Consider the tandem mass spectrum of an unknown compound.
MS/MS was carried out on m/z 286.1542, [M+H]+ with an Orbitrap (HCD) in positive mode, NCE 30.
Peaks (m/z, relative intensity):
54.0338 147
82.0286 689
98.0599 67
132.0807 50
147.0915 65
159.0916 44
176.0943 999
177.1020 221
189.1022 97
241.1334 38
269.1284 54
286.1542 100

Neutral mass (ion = [M+H]+): 286.1542 - 1.0073 = 285.1469 Da.
Candidate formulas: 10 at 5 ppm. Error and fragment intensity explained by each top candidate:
C9H16FN9O +2.6 ppm, 96%
C16H19N3O2 -2.8 ppm, 100%
C7H21FN7O2P -3.2 ppm, 72%
Best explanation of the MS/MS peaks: C16H19N3O2 (-2.8 ppm, RDBE 9).
Peak-by-peak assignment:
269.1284 C16H17N2O2+, loss of ammonia (H3N)
189.1022 C11H13N2O+, loss of C5H7NO
177.1020 C10H13N2O+, loss of C6H7NO
176.0943 C10H12N2O+, loss of C6H8NO
147.0915 C9H11N2+, loss of C7H9NO2
132.0807 C9H10N+, loss of C7H10N2O2
98.0599 C5H8NO+, loss of C11H12N2O
82.0286 C4H4NO+, loss of C12H16N2O
54.0338 C3H4N+, loss of C13H16N2O2
Candidate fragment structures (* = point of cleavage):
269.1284 *C(=O)CCCc1cc(NCc2conc2CC)ccc1*
189.1022 *CNc1ccc2c(c1)CCCC(=O)N2
177.1020 *Nc1ccc2c(c1)CCCC(=O)N2
176.0943 *Nc1ccc2c(c1)CCCC(=O)N2
Answer: 7-{[(3-ethyl-1,2-oxazol-4-yl)methyl]amino}-2,3,4,5-tetrahydro-1H-1-benzazepin-2-one; C16H19N3O2; CCc1nocc1CNc1ccc2c(c1)CCCC(=O)N2
